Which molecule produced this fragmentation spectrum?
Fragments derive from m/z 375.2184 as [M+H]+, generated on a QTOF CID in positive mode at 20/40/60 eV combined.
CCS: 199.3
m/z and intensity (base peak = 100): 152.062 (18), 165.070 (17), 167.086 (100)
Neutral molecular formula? C23H26N4O. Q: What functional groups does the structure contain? amide; tertiary amine; benzene ring; piperazine; pyrazole. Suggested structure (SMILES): Cc1cc(C(=O)N2CCN(C(c3ccccc3)c3ccccc3)CC2)nn1C.
